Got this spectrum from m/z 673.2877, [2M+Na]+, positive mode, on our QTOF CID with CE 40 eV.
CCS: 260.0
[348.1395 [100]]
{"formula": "C17H21F2NO3", "precursor_ion": "C34H42F4N2NaO6+"}
